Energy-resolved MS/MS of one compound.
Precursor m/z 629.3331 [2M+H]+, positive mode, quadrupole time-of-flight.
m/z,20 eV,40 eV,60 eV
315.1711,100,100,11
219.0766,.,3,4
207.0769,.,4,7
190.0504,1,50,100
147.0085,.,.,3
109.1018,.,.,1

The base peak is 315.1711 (C18H23N2O3+) when the collision energy is low and 190.0504 (C10H8NO3+) when it is high.
1. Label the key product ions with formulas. 315.1711 C18H23N2O3+, 190.0504 C10H8NO3+
2. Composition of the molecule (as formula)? C18H22N2O3
3. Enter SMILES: c1cc(C(=O)N2CCC2C2CCCC2)cc2c1OCCNC2=O
